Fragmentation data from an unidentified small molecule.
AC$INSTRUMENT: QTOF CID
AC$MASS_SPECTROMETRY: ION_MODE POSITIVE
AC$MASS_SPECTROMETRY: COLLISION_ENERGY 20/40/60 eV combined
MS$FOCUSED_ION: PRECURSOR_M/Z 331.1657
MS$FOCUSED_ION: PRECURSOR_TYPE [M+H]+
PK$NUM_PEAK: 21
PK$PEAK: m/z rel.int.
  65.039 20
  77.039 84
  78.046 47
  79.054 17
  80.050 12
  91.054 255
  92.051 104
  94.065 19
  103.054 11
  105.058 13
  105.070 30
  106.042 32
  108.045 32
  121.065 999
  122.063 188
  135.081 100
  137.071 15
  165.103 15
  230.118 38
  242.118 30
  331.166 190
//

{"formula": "C18H22N2O4", "smiles": "COc1cccc(COC(C)C(=O)NCc2cccnc2OC)c1", "name": "2-[(3-methoxyphenyl)methoxy]-N-[(2-methoxypyridin-3-yl)methyl]propanamide"}
